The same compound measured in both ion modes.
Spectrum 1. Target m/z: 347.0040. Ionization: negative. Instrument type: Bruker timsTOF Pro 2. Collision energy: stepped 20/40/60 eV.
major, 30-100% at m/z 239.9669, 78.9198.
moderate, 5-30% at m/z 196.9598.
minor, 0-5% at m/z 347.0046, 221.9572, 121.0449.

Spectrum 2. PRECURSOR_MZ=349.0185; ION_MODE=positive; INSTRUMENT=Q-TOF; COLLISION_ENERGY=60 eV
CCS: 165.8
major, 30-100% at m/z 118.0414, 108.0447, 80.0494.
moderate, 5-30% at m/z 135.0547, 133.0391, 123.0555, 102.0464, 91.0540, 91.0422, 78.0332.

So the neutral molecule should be 348.0113 from 347.0040 as [M-H]-; 348.0112 from 349.0185 as [M+H]+.
1. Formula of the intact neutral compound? C15H13BrN2O3
2. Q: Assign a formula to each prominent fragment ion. from the [M-H]- precursor, 239.9669 C9H7BrNO2-, 221.9572 C9H5BrNO-, 196.9598 C8H6BrO-, 78.9198 Br-
3. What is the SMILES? C(NC(=O)C1Cc2cc(Br)ccc2O1)c1ccc(O)nc1
